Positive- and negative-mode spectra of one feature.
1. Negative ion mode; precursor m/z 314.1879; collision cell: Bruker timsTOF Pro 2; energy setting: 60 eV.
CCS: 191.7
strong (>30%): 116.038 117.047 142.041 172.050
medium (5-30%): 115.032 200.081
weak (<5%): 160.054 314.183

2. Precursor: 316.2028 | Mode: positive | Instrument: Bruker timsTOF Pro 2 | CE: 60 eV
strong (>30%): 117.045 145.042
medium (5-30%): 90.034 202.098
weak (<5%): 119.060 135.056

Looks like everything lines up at 315.1952 from 314.1879 as [M-H]-, 315.1955 from 316.2028 as [M+H]+ neutral.
Top-ranked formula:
C18H25N3O2
What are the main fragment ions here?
from the [M-H]- precursor, 142.041 C8H4N3-, 117.047 C7H5N2-, 116.038 C7H4N2-, 115.032 C7H3N2-
Compound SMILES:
O=C(NCC(CO)CC1CCCCC1)c1ccc2[nH]cnc2c1
